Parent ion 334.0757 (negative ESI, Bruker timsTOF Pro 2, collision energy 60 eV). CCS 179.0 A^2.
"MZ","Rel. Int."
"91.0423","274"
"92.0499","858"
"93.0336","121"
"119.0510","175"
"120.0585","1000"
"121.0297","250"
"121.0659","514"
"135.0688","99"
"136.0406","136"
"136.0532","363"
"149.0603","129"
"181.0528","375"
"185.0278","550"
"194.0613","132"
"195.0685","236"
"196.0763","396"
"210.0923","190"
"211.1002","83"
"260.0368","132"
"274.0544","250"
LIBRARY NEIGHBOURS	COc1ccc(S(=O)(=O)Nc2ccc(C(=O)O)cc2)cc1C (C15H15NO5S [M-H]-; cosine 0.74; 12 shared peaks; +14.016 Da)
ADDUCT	[M-H]-
CANDIDATE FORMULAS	C8H19ClFN5O4S (-0.2 ppm), C16H17NO5S (+0.7 ppm), C13H18FNO6S (-2.7 ppm), C9H11F6N5O2 (+3.8 ppm); 78 CHNOPSFCl formulas within 10 ppm
FORMULA	C16H17NO5S
SMILES	CCc1cc(S(=O)(=O)Nc2cccc(C(=O)O)c2)ccc1OC
NAME	3-(3-ethyl-4-methoxybenzenesulfonamido)benzoic acid
